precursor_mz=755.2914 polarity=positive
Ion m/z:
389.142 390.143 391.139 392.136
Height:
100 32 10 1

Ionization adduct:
[2M+Na]+
Composition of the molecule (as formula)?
C20H22N4OS
MS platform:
Bruker timsTOF Pro 2
CE:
40 eV
CCS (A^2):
289.2
